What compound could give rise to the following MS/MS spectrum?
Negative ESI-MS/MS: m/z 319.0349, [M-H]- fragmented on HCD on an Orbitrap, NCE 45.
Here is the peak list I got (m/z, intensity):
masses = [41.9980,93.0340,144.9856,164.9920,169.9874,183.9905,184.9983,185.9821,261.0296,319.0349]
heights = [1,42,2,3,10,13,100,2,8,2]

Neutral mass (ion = [M-H]-): 319.0349 + 1.0073 = 320.0422 Da.
Accurate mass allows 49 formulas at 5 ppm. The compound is C15H10F2N2O2S (-2.9 ppm, 11 rings plus double bonds).
Subformula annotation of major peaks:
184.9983 C7H3F2N2S-, loss of C8H6O2
183.9905 C7H2F2N2S-, loss of C8H7O2
169.9874 C7H2F2NS-, loss of C8H7NO2
164.9920 C7H2FN2S-, loss of C8H7FO2
93.0340 C6H5O-, loss of C9H4F2N2OS
Cleaved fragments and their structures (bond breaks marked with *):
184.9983 *Nc1nc2c(F)cc(F)cc2s1
183.9905 *Nc1nc2c(F)cc(F)cc2s1
169.9874 *c1nc2c(F)cc(F)cc2s1
93.0340 *Oc1ccccc1
The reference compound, O=C(COc1ccccc1)Nc1nc2c(F)cc(F)cc2s1, has the formula C15H10F2N2O2S.
